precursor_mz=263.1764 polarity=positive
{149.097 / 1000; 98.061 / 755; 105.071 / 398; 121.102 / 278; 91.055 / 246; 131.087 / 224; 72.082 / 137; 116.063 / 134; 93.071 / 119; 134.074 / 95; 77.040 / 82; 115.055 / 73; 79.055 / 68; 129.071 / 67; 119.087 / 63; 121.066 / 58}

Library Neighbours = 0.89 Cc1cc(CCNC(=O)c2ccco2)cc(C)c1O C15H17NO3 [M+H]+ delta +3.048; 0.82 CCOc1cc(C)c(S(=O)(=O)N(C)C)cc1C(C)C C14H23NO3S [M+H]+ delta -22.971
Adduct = [M+H]+
Candidate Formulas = C8H22N8S (+1.2 ppm), C14H27ClO2 (-3.2 ppm), C15H22N2O2 (+3.8 ppm), C8H19FN8O (+9.7 ppm); 8 CHNOPSFCl formulas within 10 ppm
Formula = C15H22N2O2
Fragments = 149.097 C10H13O+; 121.102 C9H13+; 105.071 C8H9+; 98.061 C5H8NO+; 91.055 C7H7+
Diagnostic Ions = 91.055 = benzyl/tropylium; 77.040 = phenyl
Smiles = Cc1cc(CCNC(=O)N2CCCC2)cc(C)c1O
Instrument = Bruker timsTOF Pro 2
Collision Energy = 40 eV
